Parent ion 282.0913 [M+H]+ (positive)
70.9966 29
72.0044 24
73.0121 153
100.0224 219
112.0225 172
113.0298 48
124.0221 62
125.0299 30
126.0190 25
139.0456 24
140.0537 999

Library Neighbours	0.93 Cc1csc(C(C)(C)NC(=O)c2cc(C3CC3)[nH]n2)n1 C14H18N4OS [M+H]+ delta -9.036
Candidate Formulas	C20H11NO (-0.1 ppm), C12H15N3O3S (+2.2 ppm), C7H15F4N3O2S (+6.8 ppm); 32 CHNOPSFCl formulas within 10 ppm
Formula	C12H15N3O3S
Fragments	140.0537 C7H10NS+, 124.0221 C6H6NS+, 100.0224 C4H6NS+
Smiles	COc1cc(C(=O)NC(C)(C)c2nc(C)cs2)on1
Instrument	Bruker timsTOF Pro 2
Collision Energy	60 eV
Ccs	164.5
